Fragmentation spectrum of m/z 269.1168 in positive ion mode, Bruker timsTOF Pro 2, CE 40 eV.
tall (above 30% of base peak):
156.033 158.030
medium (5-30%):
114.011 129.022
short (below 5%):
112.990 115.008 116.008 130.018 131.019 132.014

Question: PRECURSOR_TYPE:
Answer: [M+H]+
Question: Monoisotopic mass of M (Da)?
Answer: 268.1091
Question: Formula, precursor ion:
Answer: C12H18ClN4O+
Question: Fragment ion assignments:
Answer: 156.033 C6H7ClN3+; 130.018 C4H5ClN3+
Question: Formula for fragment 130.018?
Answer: C4H5ClN3+
Question: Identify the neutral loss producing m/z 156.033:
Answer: C6H11NO
Question: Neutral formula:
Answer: C12H17ClN4O
Question: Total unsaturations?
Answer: 6
Question: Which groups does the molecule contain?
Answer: amide, aniline nitrogen, pyrimidine, aryl chloride
Question: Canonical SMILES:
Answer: CC(Nc1ncc(Cl)cn1)C(=O)NC1CCCC1
Question: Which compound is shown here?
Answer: 2-[(5-chloropyrimidin-2-yl)amino]-N-cyclopentylpropanamide
